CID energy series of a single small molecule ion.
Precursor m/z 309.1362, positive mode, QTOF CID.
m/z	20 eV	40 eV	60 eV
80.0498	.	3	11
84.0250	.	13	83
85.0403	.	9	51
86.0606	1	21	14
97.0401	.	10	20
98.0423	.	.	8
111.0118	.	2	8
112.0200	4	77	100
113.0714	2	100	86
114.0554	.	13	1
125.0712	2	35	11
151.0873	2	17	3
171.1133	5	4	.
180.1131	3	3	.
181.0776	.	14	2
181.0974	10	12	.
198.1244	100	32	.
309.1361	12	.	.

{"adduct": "[M+H]+", "fragments": "181.0974 C9H13N2O2+, 181.0776 C9H10FN2O+, 125.0712 C6H9N2O+, 114.0554 C5H8NO2+, 113.0714 C5H9N2O+, 112.0200 C5H3FNO+, 97.0401 C4H5N2O+, 86.0606 C4H8NO+", "formula": "C14H17FN4O3", "smiles": "c1nn(CC)cc1OC1COCC1NC(=O)c1cc(F)c[nH]1"}
